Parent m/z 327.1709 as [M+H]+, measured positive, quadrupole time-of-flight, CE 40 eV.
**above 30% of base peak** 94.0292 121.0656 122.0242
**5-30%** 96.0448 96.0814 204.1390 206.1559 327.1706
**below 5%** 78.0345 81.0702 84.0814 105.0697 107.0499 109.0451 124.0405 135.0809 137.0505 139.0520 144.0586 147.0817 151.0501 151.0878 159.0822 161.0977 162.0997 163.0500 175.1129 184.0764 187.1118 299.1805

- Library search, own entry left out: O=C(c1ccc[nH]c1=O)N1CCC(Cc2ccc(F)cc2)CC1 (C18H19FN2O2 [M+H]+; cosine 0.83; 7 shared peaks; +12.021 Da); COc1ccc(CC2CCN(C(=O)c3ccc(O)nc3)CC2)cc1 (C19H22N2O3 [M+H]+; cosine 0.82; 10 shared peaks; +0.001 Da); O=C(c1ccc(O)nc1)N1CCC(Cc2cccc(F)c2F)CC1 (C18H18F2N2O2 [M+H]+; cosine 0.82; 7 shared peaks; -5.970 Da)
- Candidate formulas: C19H22N2O3 (+1.8 ppm), C13H24F2N2O5 (-5.2 ppm), C13H27ClN2O5 (+8.5 ppm); 38 CHNOPSFCl formulas within 10 ppm
- MolecularFormula: C19H22N2O3
- Ion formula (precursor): C19H23N2O3+
- What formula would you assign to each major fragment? 206.1559 C13H20NO+, 204.1390 C13H18NO+, 122.0242 C6H4NO2+, 121.0656 C8H9O+, 96.0814 C6H10N+, 96.0448 C5H6NO+, 94.0292 C5H4NO+, 78.0345 C5H4N+
- Motif-indicating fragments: 121.0656 = methoxybenzyl
- Connectivity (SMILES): COc1ccc(CC2CCN(C(=O)c3cc[nH]c(=O)c3)CC2)cc1
